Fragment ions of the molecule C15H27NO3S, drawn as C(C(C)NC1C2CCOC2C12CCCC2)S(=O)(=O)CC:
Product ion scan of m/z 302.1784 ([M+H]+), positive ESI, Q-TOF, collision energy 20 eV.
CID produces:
large (above 30% of base peak) | 151.112	302.179
medium (5-30%) | 83.050	91.055	107.086	133.101	152.074
small (below 5%) | 79.055	81.070	105.070	123.117
Collision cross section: 170.1
